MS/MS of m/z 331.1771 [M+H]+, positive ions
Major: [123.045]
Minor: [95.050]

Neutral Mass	330.1692
Formula	C17H22N4O3
Precursor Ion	C17H23N4O3+
Fragments	123.045 C7H7O2+
Rdbe	9
Smiles	c1(C)coc(C)c1C(=O)N1CCC(c2cc(O)nc(N(C)C)n2)C1
Instrument	Bruker timsTOF Pro 2
Collision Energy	60 eV
Ccs	174.2
